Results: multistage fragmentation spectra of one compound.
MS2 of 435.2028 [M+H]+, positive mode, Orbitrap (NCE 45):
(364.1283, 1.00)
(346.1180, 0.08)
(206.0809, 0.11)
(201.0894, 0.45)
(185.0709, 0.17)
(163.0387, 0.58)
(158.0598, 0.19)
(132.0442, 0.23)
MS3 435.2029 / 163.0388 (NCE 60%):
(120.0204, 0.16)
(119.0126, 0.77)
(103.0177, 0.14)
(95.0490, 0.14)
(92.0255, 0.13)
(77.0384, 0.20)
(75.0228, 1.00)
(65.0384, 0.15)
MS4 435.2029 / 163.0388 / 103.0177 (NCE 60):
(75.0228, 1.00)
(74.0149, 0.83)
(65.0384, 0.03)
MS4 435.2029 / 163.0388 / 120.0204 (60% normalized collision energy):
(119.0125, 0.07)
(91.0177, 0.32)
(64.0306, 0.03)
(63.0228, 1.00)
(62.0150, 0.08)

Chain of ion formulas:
C24H27N4O4+, minus C15H20N4O gives C9H7O3+, minus C2H4O2 gives C7H3O+
C24H27N4O4+, minus C15H20N4O gives C9H7O3+, minus C2H3O gives C7H4O2+
Formula: C24H26N4O4
Structure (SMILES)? C1CCCN1CCn1nc(CNC(=O)c2ccc(C(=O)OC)cc2)c2ccccc2c1=O
